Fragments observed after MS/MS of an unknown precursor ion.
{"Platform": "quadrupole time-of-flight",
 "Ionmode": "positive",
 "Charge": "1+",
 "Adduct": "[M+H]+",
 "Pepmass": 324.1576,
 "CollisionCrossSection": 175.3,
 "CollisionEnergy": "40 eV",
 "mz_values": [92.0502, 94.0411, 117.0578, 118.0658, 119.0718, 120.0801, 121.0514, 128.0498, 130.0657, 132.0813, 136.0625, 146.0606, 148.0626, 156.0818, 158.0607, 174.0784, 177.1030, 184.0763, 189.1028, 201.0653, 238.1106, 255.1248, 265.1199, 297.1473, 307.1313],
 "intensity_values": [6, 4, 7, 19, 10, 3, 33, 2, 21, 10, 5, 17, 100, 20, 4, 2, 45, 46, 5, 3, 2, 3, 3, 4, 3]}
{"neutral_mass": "323.1495", "formula": "C16H17N7O", "rdbe": "12", "smiles": "CN1C(=O)CC(CNc2nccn3cnnc23)C1c1cccnc1"}
